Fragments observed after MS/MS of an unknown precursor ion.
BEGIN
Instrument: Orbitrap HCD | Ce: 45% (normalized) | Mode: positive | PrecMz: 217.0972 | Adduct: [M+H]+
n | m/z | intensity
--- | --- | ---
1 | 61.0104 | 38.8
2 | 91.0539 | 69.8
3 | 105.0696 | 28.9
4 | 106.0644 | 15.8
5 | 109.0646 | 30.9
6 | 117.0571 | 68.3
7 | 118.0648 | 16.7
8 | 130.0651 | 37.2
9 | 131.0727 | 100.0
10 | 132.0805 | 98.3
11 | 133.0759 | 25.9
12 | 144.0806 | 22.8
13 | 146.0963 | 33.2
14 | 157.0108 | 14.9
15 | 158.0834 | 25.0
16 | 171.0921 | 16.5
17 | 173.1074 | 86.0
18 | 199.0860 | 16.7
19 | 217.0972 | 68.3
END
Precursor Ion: C12H13N2O2+
Formula: C12H12N2O2
Groups: carboxylic acid; benzene ring; pyrazole
Smiles: Cn1nc(C2CC2C(=O)O)c2ccccc21
